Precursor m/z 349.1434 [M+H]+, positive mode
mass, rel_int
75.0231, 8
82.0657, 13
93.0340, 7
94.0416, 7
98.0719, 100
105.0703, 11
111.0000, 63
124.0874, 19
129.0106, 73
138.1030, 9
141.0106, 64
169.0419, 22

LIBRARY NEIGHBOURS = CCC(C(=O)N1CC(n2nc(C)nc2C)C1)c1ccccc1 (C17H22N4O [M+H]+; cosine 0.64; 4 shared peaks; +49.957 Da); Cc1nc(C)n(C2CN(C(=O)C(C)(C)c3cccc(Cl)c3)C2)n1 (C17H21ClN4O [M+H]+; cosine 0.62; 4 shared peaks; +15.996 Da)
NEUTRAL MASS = 348.1353
FORMULA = C17H21ClN4O2
RDBE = 9
SMILES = Cc1nc(C)n(C2CN(C(=O)C(C)(C)Oc3cccc(Cl)c3)C2)n1
INSTRUMENT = Bruker timsTOF Pro 2
COLLISION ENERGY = 60 eV
CCS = 178.3
